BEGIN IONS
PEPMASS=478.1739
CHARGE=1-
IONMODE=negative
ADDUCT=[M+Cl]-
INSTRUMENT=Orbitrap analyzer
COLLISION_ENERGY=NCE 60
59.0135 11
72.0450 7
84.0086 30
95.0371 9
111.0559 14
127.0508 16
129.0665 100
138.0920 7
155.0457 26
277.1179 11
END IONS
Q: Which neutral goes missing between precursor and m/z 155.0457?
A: C17H22ClNO3
Q: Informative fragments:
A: 59.0135 = acetate or sugar cross-ring ion
Q: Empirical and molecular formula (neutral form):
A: C23H29N3O6
Q: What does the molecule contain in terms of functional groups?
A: carboxylic acid; amide; alcohol; benzene ring; pyrrolidine
Q: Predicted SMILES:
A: Cc1cc(C(C(=O)N2CC(O)CC2C(=O)NC(CC(=O)O)c2ccccc2)C(C)C)on1
Q: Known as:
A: VHL Ligand 8
